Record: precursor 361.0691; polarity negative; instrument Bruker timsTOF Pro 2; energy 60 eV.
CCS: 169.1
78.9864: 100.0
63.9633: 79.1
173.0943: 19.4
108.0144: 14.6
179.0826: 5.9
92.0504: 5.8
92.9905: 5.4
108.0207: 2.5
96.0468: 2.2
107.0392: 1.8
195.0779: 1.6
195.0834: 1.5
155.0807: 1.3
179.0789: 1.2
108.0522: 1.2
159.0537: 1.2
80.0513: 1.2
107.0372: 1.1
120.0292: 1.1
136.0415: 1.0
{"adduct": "[M-H]-", "formula": "C11H17F3N2O6S", "rdbe": "3", "smiles": "CS(=O)(=O)N(CC(=O)O)CC1CN(C(=O)CC(F)(F)F)CCO1"}
